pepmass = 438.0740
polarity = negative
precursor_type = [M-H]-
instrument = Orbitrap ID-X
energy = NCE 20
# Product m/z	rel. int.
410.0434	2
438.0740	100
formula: C19H16F3N3O4S
smiles: CCOc1ccc(-c2cccc(NS(=O)(=O)c3ccc(OC(F)(F)F)cc3)c2)nn1
